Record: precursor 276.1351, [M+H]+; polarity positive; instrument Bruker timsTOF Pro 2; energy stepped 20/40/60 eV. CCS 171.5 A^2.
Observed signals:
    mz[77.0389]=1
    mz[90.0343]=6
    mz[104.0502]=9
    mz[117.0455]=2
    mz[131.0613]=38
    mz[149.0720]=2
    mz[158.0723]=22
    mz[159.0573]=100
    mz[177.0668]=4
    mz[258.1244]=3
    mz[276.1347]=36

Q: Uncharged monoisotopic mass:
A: 275.1270
Q: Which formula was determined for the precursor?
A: C14H18N3O3+
Q: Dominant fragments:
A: 159.0573 C9H7N2O+, 158.0723 C9H8N3+, 131.0613 C8H7N2+, 90.0343 C6H4N+
Q: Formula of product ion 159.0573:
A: C9H7N2O+
Q: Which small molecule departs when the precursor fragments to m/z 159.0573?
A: C5H11NO2
Q: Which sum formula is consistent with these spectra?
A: C14H17N3O3
Q: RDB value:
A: 8
Q: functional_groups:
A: amide; alcohol; benzene ring; imidazole
Q: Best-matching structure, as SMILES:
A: Cc1nc2c(C(=O)NC3CC(O)C(O)C3)cccc2[nH]1
Q: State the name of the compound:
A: N-[(1R,3R,4S)-3,4-dihydroxycyclopentyl]-2-methyl-1H-1,3-benzodiazole-4-carboxamide
